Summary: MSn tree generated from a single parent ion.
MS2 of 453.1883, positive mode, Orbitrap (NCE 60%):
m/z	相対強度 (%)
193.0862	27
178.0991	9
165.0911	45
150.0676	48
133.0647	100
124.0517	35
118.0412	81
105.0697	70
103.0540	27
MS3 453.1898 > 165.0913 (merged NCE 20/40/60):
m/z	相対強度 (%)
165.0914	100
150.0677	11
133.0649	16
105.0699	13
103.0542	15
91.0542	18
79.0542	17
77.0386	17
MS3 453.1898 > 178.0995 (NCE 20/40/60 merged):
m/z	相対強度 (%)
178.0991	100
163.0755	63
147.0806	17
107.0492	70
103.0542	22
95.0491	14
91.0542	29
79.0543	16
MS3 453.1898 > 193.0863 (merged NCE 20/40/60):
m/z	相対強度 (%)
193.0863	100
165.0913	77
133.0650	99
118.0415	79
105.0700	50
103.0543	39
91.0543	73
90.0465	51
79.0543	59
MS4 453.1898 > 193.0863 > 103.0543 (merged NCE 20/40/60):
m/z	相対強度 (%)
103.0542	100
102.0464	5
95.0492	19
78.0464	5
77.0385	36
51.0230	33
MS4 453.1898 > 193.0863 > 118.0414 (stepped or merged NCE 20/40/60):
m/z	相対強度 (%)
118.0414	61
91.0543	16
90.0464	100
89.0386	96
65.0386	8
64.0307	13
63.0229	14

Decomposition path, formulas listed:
C24H30NaO7+ -(C14H17NaO5)-> C10H13O2+
C24H30NaO7+ -(C13H16NaO5)-> C11H14O2+
C24H30NaO7+ -(C13H17NaO4)-> C11H13O3+ -(C3H6O3)-> C8H7+
C24H30NaO7+ -(C13H17NaO4)-> C11H13O3+ -(C3H7O2)-> C8H6O+
adduct	[M+Na]+
formula	C24H30O7
class	Benzenoids > Benzene and substituted derivatives > Benzyloxycarbonyls
smiles	c1c(CC=C)cc(OC)c(OC(C)C(OC(C)=O)c2ccc(OC)c(OC)c2)c1OC
name	Maceneolignan H
